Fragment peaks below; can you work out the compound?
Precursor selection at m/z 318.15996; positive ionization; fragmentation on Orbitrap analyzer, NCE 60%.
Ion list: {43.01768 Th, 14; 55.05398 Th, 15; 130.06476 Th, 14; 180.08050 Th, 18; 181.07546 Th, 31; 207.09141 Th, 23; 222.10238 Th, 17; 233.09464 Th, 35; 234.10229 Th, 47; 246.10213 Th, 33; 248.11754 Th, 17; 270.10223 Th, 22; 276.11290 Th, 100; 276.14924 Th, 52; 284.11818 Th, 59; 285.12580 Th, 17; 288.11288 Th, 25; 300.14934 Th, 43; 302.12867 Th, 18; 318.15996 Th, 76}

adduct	[M+H]+
formula	C20H19N3O
smiles	CC1(C)CC(=O)c2c(nn(-c3ccccc3)c2-c2cccnc2)C1
